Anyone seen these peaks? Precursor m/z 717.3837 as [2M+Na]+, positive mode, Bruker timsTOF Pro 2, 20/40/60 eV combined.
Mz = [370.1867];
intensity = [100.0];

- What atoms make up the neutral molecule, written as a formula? C17H25N5O3
- Formula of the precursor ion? C34H50N10NaO6+
